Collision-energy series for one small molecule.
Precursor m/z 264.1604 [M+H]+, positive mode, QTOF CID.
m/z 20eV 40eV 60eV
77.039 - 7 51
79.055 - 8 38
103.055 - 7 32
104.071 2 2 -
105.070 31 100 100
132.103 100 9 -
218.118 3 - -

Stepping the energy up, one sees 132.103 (C6H14NO2+) lose its lead to 105.070 (C8H9+).
Question: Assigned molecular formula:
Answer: C15H21NO3
Question: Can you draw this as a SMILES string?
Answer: CCOC(=O)CN(CC)C(=O)Cc1ccc(C)cc1
